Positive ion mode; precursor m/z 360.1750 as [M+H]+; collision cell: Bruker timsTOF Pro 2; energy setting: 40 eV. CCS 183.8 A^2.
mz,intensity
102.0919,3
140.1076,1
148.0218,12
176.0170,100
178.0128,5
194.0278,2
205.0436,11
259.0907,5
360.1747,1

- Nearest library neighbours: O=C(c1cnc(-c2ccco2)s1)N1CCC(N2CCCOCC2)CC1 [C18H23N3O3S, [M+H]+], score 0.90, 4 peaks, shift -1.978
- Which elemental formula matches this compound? C19H25N3O2S
- Which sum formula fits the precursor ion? C19H26N3O2S+
- Fragmentation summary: 259.0907 C14H15N2OS+; 205.0436 C10H9N2OS+; 176.0170 C9H6NOS+; 148.0218 C8H6NS+
- Unsaturation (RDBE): 9
- Functional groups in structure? amide; tertiary amine; benzene ring; piperidine
- Output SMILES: Cc1ccc2snc(C(=O)N3CCC(N4CCCOCC4)CC3)c2c1
- So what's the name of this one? 5-methyl-3-[4-(1,4-oxazepan-4-yl)piperidine-1-carbonyl]-1,2-benzothiazole
